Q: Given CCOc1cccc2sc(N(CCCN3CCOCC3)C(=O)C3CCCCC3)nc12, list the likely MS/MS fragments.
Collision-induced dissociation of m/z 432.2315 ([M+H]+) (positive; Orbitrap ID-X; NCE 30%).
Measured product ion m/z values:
83.0853:16[C6H11+] 128.1067:10[C7H14NO+] 235.0899:90[C12H15N2OS+] 322.1581:100[C16H24N3O2S+] 345.1625:26[C19H25N2O2S+] 432.2309:27[C23H34N3O3S+]
